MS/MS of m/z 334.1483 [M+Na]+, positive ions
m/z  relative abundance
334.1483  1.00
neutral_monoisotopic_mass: 311.1594
Formula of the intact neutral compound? C13H21N5O4
MS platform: Orbitrap ID-X
CE: merged NCE 20/30/60
